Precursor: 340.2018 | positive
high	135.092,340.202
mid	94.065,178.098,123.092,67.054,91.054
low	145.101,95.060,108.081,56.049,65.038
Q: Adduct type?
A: [M+H]+
Q: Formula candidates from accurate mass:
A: C20H25N3O2 (-0.5 ppm), C12H27ClFN7O (-1.3 ppm), C15H25F4N3O (+3.4 ppm), C17H26FN3O3 (-3.8 ppm); 13 CHNOPSFCl formulas within 5 ppm
Q: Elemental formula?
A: C20H25N3O2
Q: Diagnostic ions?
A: 91.054 = benzyl/tropylium
Q: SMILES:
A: Cn1nc(C2CC2)cc1CNC(=O)C1CCCOC1c1ccccc1
Q: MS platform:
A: Orbitrap ID-X, MSn scans merged into one pseudo-MS2
Q: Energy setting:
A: stepped or merged NCE 20/30/40/60
